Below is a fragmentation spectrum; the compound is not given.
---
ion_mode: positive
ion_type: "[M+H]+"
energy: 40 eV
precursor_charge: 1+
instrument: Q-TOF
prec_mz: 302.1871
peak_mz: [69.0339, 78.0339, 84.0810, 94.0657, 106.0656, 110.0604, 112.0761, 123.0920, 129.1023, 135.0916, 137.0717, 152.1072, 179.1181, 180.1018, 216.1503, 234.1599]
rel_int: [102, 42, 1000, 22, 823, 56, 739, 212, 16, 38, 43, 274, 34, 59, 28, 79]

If [M+H]+ is correct, the neutral compound is 302.1871 - 1.0073 = 301.1798 Da.
Tolerance 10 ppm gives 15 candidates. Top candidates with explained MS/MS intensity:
C14H24FN3O3 -1.1 ppm, 97%
C17H23N3O2 +2.6 ppm, 100%
C10H20FN9O +7.8 ppm, 100%
Fragment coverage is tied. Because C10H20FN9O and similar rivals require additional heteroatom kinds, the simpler C17H23N3O2 is chosen (+2.6 ppm; RDBE 8).
Annotated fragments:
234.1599 C13H20N3O+, loss of C4H4O
180.1018 C10H14NO2+, loss of C7H10N2
152.1072 C9H14NO+, loss of C8H10N2O
123.0920 C7H11N2+, loss of C10H13NO2
112.0761 C6H10NO+, loss of C11H14N2O
110.0604 C6H8NO+, loss of C11H16N2O
106.0656 C7H8N+, loss of C10H16N2O2
84.0810 C5H10N+, loss of C12H14N2O2; tetrahydropyridinium (piperidine type)
69.0339 C4H5O+, loss of C13H19N3O
Which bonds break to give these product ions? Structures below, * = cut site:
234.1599 *N1CCCC(C(=O)NC(C)c2ccccn2)C1
180.1018 *C(=O)C1CCCN(C(=O)C2CC2)C1
152.1072 *C1CCCN(C(=O)C2CC2)C1
123.0920 *NC(C)c1ccccn1
The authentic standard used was 1-cyclopropanecarbonyl-N-[1-(pyridin-2-yl)ethyl]piperidine-3-carboxamide, C17H23N3O2, SMILES N(C(=O)C1CCCN(C(=O)C2CC2)C1)C(C)c1ccccn1.
